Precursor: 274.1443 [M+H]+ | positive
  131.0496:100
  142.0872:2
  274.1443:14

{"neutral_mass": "273.1365", "formula": "C16H19NO3", "smiles": "CC1(C(=O)O)CCN(Cc2cc3ccccc3o2)CC1", "instrument": "Bruker timsTOF Pro 2", "collision_energy": "20 eV", "ccs": "166.4"}
